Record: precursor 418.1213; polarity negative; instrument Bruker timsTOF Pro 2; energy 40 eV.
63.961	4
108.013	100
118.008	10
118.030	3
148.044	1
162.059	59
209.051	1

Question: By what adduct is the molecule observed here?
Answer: [M+HCOO]-
Question: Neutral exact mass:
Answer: 373.1227
Question: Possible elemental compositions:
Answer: C16H24ClN3O3S (+1.1 ppm), C12H22F6NO3P (-2.8 ppm), C12H22F3N5OS2 (+3.5 ppm), C11H24N3O9P (-5.1 ppm), C20H24NO2PS (-9.2 ppm); 106 CHNOPSFCl formulas within 10 ppm
Question: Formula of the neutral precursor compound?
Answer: C16H24ClN3O3S
Question: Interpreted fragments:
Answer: 162.059 C6H12NO2S-; 108.013 C2H6NO2S-; 63.961 O2S-
Question: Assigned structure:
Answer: CN(C)S(=O)(=O)C1CCCN(C(=O)NCCc2cccc(Cl)c2)C1
